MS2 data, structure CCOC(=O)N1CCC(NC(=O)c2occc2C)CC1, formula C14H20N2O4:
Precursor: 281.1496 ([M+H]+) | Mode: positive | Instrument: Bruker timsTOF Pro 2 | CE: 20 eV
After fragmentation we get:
84.082 9 C5H10N+
109.029 24 C6H5O2+
112.113 5 C7H14N+
126.056 16 C6H8NO2+
128.071 24 C6H10NO2+
156.102 19 C8H14NO2+
192.103 5 C11H14NO2+
207.078 2 C10H11N2O3+
235.109 100 C12H15N2O3+
281.151 3 C14H21N2O4+
CCS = 162.8
